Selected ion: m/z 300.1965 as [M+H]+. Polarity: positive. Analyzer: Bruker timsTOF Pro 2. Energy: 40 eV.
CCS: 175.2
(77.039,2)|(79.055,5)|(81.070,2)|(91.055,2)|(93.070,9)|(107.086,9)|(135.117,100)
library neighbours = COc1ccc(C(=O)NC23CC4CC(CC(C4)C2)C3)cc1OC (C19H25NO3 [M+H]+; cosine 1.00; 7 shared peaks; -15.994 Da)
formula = C19H25NO2
rdbe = 8
smiles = O=C(NC12CC3CC(CC(C3)C1)C2)C(C)Oc1ccccc1
